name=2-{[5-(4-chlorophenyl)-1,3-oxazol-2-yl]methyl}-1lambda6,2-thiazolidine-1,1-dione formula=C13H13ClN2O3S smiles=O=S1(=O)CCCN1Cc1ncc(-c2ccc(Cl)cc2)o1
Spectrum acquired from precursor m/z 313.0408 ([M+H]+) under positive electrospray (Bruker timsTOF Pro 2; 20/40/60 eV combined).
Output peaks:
101.039 <12> 102.047 <15> 111.000 <5>(C6H4Cl+) 137.016 <100> 138.995 <11>(C5H3N2OS+) 192.022 <88>(C10H7ClNO+) 313.041 <6>(C13H14ClN2O3S+)
